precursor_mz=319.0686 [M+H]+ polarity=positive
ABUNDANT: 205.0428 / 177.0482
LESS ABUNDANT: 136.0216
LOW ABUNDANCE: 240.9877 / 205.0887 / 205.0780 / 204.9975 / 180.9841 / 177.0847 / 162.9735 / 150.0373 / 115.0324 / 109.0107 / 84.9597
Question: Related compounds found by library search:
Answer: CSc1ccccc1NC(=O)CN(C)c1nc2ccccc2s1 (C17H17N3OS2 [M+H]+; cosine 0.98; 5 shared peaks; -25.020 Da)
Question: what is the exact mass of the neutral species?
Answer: 318.0609
Question: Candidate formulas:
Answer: C10H11FN4O7 (+0.5 ppm), C13H13ClF6 (+1.0 ppm), C14H14N4OS2 (+1.3 ppm), C11H12F6N2S (-3.8 ppm), C19H11FN2S (-4.3 ppm); 43 CHNOPSFCl formulas within 5 ppm
Question: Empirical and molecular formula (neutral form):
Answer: C14H14N4OS2
Question: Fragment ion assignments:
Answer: 205.0428 C10H9N2OS+; 177.0482 C9H9N2S+; 136.0216 C7H6NS+
Question: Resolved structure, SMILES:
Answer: Cc1csc(NC(=O)CN(C)c2nc3ccccc3s2)n1
Question: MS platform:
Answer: Orbitrap ID-X
Question: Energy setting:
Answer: NCE 15/20/60 merged
